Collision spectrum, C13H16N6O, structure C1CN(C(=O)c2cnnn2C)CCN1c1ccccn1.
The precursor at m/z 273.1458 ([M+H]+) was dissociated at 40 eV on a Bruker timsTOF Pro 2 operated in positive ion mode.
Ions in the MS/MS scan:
78.0348 | 33; 82.0297 | 51; 94.0659 | 8; 119.0610 | 19; 120.0596 | 6; 121.0767 | 100; 132.0688 | 13; 133.0765 | 8; 145.0768 | 6; 147.0926 | 38; 148.0886 | 20; 190.0987 | 14
CCS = 168.0
